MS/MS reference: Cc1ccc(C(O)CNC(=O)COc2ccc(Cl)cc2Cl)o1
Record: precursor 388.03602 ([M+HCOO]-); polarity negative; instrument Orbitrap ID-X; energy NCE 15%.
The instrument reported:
1) 44.99767=16
2) 75.00813=100
3) 160.95581=14
4) 342.02951=12 "C15H14Cl2NO4-"
